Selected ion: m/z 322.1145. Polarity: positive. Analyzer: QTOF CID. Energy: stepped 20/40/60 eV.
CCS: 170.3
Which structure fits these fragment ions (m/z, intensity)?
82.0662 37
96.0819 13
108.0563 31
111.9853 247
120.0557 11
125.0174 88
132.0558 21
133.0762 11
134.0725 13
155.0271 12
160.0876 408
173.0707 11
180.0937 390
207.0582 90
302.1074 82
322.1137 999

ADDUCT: [M+H]+
FORMULA: C14H16FN5OS
GROUPS: amide, aniline nitrogen, pyrrolidine, thiazole, pyrimidine
SMILES: CN(CC1CC(F)CN1c1ccncn1)C(=O)c1cscn1
NAME: N-{[(2S,4S)-4-fluoro-1-(pyrimidin-4-yl)pyrrolidin-2-yl]methyl}-N-methyl-1,3-thiazole-4-carboxamide
